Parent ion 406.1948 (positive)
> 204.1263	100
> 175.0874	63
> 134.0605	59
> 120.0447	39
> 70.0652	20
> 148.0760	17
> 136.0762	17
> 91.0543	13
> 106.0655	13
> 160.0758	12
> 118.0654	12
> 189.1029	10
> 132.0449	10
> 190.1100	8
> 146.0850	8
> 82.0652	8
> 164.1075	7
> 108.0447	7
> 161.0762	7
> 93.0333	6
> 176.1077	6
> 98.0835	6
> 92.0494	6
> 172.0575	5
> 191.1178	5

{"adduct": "[M+H]+", "formula": "C21H25F2N3O3", "fragments": "134.0605 C8H8NO+, 120.0447 C7H6NO+, 70.0652 C4H8N+", "smiles": "CCOc1ccccc1N1CCN(CC(=O)Nc2ccc(OC(F)F)cc2)CC1", "instrument": "Bruker timsTOF Pro 2", "collision_energy": "60 eV", "ccs": "199.4"}
